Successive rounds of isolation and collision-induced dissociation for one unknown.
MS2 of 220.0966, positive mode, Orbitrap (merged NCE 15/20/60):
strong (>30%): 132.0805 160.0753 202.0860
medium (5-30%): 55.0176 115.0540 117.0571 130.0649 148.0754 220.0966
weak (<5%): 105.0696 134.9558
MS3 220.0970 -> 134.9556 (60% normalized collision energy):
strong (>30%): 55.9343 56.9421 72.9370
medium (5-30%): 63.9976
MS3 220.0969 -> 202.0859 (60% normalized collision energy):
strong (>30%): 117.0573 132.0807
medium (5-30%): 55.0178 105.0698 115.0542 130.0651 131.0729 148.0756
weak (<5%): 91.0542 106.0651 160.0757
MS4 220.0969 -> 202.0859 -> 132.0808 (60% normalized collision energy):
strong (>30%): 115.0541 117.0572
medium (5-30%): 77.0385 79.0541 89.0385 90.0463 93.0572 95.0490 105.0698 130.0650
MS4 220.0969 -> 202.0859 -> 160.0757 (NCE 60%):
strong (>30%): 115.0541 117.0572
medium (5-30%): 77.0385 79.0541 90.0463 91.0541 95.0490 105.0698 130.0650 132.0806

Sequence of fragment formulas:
C12H14NO3+ -(H2O)-> C12H12NO2+ -(C3H2O2)-> C9H10N+
C12H14NO3+ -(H2O)-> C12H12NO2+ -(C2H2O)-> C10H10NO+
1. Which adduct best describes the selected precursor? [M+H]+
2. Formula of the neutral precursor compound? C12H13NO3
3. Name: 3-(2-oxo-1,2,3,4-tetrahydroquinolin-1-yl)propanoic acid
4. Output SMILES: C(=O)(O)CCN1C(=O)CCc2ccccc21
